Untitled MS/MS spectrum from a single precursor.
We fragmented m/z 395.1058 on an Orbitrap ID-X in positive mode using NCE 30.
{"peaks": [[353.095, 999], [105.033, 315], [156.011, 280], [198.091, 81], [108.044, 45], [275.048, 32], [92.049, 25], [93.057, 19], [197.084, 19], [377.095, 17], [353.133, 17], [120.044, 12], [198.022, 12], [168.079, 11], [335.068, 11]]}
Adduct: [M+H]+
Precursor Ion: C21H19N2O4S+
Formula: C21H18N2O4S
Rdbe: 14
Smiles: CC(=O)Nc1ccc(S(=O)(=O)Nc2ccc(C(=O)c3ccccc3)cc2)cc1
